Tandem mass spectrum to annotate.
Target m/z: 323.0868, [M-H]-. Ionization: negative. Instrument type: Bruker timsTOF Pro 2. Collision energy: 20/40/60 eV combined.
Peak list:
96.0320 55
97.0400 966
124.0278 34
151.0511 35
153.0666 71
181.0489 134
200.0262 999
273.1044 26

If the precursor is [M-H]-, then M = 323.0868 + 1.0073 = 324.0941 Da.
formula_candidates=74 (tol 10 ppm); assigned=C15H17FN2O3S; error=-1.0 ppm; rdbe=8
Top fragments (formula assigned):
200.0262 C7H8N2O3S-, loss of C8H8F
181.0489 C10H10FS-, loss of C5H6N2O3
153.0666 C7H9N2O2-, loss of C8H7FOS
97.0400 C4H5N2O-, loss of C11H11FO2S
96.0320 C4H4N2O-, loss of C11H12FO2S
Name: 2-[(3-fluoro-4-methylphenyl)methanesulfinyl]-N-(3-methyl-1,2-oxazol-5-yl)propanamide; Formula: C15H17FN2O3S; SMILES: Cc1cc(NC(=O)C(C)S(=O)Cc2ccc(C)c(F)c2)on1
